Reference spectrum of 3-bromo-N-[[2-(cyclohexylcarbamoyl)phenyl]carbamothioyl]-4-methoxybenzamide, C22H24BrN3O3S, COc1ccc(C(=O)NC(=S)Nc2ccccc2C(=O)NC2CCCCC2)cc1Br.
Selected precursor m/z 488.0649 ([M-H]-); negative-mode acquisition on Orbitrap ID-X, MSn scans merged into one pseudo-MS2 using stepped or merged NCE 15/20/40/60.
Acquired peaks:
Mz 57.975, RelativeIntensity 817, ann CNS-; Mz 78.918, RelativeIntensity 81, ann Br-; Mz 177.012, RelativeIntensity 807; Mz 227.965, RelativeIntensity 21; Mz 259.089, RelativeIntensity 1000
